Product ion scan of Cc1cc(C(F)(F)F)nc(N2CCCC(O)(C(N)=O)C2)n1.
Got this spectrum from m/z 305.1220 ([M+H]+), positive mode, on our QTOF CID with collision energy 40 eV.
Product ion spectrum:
190.0591 100 C7H7F3N3+
204.0750 19 C8H9F3N3+
216.0753 44 C9H9F3N3+
232.0696 11 C9H9F3N3O+
242.0909 41 C11H11F3N3+
244.1057 29 C11H13F3N3+
260.1008 96 C11H13F3N3O+
270.0856 15 C12H11F3N3O+
Ion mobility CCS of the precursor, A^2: 161.7
